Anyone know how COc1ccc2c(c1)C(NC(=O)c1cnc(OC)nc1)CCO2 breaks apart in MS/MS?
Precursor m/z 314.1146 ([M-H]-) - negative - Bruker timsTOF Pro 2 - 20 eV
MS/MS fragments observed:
masses <- c(314.1146, 286.0832, 271.0603, 123.0450, 109.0409, 152.0465, 108.0214, 299.0916)
heights <- c(100, 77, 23, 11, 11, 4, 3, 2)
assignment <- c("C16H16N3O4-", "C14H12N3O4-", "C13H9N3O4-", "C7H7O2-", "C5H5N2O-", "C6H6N3O2-", "C4H2N3O-", "C15H13N3O4-")
CCS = 176.5
